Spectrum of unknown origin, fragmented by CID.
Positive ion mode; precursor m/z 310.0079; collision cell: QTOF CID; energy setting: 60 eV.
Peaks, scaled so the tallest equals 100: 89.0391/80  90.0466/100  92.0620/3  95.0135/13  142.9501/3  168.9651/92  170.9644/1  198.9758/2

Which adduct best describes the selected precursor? [M+H]+
Monoisotopic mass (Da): 309.0001
Q: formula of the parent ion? C13H13BrNO3+
Assign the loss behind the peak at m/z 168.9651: C6H7NO3
What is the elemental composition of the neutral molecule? C13H12BrNO3
Ring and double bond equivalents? 8
Annotated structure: COc1ccc(Br)cc1CNC(=O)c1ccco1
